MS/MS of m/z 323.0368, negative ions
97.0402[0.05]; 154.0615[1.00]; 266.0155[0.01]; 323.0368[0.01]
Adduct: [M-H]-
Neutral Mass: 324.0448
Candidate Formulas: C13H13ClN4O2S (-2.2 ppm), C12H2F2N10 (+2.7 ppm), C14H8N6O2S (+3.5 ppm), C10H13FN2O7S (+4.1 ppm); 54 CHNOPSFCl formulas within 5 ppm
Formula: C13H13ClN4O2S
Smiles: Cn1c(NC(=S)Nc2ccc(Cl)cc2)cc(=O)n(C)c1=O
Name: N-(4-chlorophenyl)-N'-(1,3-dimethyl-2,6-dioxo-1,2,3,6-tetrahydro-4-pyrimidinyl)thiourea
Instrument: Orbitrap ID-X
Collision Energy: NCE 30%
